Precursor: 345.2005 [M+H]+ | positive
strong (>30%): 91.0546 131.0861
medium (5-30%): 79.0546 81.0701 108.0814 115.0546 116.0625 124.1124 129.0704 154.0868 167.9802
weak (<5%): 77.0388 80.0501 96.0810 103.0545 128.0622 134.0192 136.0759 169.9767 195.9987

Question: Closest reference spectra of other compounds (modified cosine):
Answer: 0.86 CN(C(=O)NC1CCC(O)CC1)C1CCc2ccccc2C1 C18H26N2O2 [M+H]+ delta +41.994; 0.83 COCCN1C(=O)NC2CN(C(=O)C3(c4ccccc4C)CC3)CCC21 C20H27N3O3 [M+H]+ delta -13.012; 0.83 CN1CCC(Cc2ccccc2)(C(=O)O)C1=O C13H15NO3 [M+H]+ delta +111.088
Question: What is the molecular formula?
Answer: C20H28N2OS
Question: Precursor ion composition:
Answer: C20H29N2OS+
Question: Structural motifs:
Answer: amide, tertiary amine, thioether, benzene ring, piperidine
Question: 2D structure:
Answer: C1CCC(SCC(=O)NC2CCN(C3CC3)CC2)c2ccccc21
Question: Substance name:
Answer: N-(1-cyclopropylpiperidin-4-yl)-2-(1,2,3,4-tetrahydronaphthalen-1-ylsulfanyl)acetamide
Question: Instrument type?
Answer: Bruker timsTOF Pro 2
Question: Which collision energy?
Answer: 60 eV
Question: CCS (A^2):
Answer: 180.4
